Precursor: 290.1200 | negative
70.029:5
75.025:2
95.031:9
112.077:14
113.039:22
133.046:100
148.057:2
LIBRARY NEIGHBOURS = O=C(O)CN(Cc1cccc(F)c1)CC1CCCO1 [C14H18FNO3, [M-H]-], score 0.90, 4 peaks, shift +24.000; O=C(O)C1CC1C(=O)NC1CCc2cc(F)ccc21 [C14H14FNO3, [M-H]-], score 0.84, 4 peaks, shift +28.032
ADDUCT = [M-H]-
CANDIDATE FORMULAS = C16H18FNO3 (+0.7 ppm), C13H23Cl2N3 (+1.3 ppm), C10H19FN5O2P (+4.2 ppm), C10H20F3NO5 (-7.1 ppm), C9H21N7S2 (-9.3 ppm); 23 CHNOPSFCl formulas within 10 ppm
FORMULA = C16H18FNO3
FRAGMENTS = 133.046 C9H6F-; 113.039 C9H5-; 112.077 C6H10NO-; 95.031 C6H4F-; 70.029 C3H4NO-
GROUPS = carboxylic acid, amide, benzene ring, aryl fluoride
SMILES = O=C(O)C1CCC(C(=O)NC2CCc3c(F)cccc32)C1
INSTRUMENT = Bruker timsTOF Pro 2
COLLISION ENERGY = 60 eV
CCS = 169.8
